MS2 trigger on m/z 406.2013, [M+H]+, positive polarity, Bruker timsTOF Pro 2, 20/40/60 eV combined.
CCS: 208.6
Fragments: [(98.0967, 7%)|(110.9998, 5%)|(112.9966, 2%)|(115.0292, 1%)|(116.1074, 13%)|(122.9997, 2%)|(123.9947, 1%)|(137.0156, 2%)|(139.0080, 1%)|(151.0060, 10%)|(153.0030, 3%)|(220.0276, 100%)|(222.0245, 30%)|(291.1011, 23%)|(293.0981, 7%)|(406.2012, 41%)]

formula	C20H28ClN5O2
smiles	Cc1nn(-c2cccc(Cl)c2)nc1C(=O)NCC(C)(C)N1CC(C)OC(C)C1
name	2-(3-chlorophenyl)-N-[2-(2,6-dimethylmorpholin-4-yl)-2-methylpropyl]-5-methyl-2H-1,2,3-triazole-4-carboxamide
